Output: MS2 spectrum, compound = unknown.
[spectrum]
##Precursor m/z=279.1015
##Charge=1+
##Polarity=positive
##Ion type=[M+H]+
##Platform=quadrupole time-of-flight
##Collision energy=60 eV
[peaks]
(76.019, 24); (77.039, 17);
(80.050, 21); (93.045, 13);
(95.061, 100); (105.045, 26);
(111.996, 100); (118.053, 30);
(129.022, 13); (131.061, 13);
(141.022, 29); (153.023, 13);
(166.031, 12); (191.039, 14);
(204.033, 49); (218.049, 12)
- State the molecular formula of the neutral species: C13H15ClN4O
- Assigned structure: Cn1cc(C2OCCC2Nc2ncccc2Cl)cn1
